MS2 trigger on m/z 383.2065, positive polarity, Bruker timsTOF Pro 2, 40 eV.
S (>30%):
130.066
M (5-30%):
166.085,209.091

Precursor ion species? [M+H]+
What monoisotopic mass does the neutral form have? 382.1980
Neutral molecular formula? C19H25F3N4O
Structural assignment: [nH]1ccc2cc(CN(CC)C(=O)NC3CCN(CC(F)(F)F)CC3)ccc12
